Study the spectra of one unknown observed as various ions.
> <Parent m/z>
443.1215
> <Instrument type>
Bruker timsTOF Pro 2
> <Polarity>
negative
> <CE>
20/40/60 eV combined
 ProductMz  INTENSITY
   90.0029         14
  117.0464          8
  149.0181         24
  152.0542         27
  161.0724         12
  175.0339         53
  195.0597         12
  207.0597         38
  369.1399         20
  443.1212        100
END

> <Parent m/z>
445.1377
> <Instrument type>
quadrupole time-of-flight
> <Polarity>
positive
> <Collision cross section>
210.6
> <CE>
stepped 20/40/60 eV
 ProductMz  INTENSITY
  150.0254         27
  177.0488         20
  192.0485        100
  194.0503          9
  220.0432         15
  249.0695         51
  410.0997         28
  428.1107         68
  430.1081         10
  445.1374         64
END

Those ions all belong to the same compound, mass 444.1288 from 443.1215 as [M-H]-; 444.1304 from 445.1377 as [M+H]+.
FORMULA	C21H24N4O3S2
FRAGMENTS	from the [M-H]- precursor, 207.0597 C10H11N2OS-; 175.0339 C9H7N2S-; 152.0542 C8H10NS-; 149.0181 C7H5N2S-; 90.0029 C2H4NOS-
SMILES	COCCn1c(SCC(=O)Nc2sc3c(c2C(N)=O)CCCC3)nc2ccccc21
